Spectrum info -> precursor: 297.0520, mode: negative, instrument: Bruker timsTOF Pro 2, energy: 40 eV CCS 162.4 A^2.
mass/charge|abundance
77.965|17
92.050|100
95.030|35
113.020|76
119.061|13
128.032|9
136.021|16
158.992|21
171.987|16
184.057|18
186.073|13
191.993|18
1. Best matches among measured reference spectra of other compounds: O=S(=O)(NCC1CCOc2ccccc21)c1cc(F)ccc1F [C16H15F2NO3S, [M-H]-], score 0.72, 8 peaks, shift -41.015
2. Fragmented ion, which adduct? [M-H]-
3. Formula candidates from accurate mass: C13H12F2N2O2S (+1.7 ppm), C10H13F3N2O3S (-2.1 ppm), C14H15ClO5 (-5.1 ppm), C13H7FN6O2 (-7.3 ppm); 60 CHNOPSFCl formulas within 10 ppm
4. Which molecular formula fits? C13H12F2N2O2S
5. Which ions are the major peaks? 191.993 C6H4F2NO2S-; 171.987 C6H3FNO2S-; 158.992 C6H4FO2S-; 119.061 C7H7N2-; 113.020 C6H3F2-; 95.030 C6H4F-; 92.050 C6H6N-; 77.965 NO2S-
6. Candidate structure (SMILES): c1cncc(CCNS(=O)(=O)c2cccc(F)c2F)c1
7. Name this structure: 2,3-difluoro-N-[2-(pyridin-3-yl)ethyl]benzene-1-sulfonamide
